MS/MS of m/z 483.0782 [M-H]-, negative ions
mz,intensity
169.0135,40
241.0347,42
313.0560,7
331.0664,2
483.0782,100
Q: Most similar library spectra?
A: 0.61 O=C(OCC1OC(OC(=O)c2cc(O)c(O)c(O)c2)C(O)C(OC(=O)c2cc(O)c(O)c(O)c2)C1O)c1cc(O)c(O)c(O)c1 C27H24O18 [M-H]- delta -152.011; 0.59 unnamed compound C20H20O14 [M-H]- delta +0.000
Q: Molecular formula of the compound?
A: C20H20O14
Q: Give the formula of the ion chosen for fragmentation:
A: C20H19O14-
Q: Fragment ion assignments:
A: 313.0560 C13H13O9-, 241.0347 C10H9O7-, 169.0135 C7H5O5-
Q: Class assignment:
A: Benzenoids > Benzene and substituted derivatives
Q: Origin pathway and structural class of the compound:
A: Shikimates and Phenylpropanoids > Phenolic acids (C6-C1) > Gallotannins
Q: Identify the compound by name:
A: Hamamelitannin
Q: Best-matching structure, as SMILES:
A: O=C(OCC1OC(O)C(O)(COC(=O)c2cc(O)c(O)c(O)c2)C1O)c1cc(O)c(O)c(O)c1
Q: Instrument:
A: Orbitrap ID-X
Q: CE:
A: 20% (normalized)
